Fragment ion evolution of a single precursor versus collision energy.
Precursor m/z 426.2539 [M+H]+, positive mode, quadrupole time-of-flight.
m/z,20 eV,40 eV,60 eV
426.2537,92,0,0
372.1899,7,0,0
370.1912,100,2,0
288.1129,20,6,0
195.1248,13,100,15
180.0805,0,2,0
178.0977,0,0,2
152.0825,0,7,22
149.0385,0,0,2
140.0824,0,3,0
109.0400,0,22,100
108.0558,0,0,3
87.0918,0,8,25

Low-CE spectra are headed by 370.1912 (C16H28N5O3S+); high-CE spectra are headed by 109.0400 (C5H5N2O+).
Formula	C20H35N5O3S
Smiles	Cc1cc(C(=O)N2CCN(S(=O)(=O)N(C)C3CCCCC3)CC2)nn1C(C)(C)C
